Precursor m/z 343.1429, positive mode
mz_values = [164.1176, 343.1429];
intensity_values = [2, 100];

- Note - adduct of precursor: [M+H]+
- Possible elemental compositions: C17H19ClN6 (-1.0 ppm), C13H26O8S (+2.3 ppm), C14H19F5N2O2 (-3.1 ppm), C20H17F3N2 (+3.6 ppm), C18H14N8 (+4.3 ppm); 32 CHNOPSFCl formulas within 5 ppm
- Provide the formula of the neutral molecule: C17H19ClN6
- SMILES: CCc1c(C)ncnc1N1CCN(c2ncc(C#N)cc2Cl)CC1
- Instrument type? Orbitrap ID-X
- Collision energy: NCE 20%
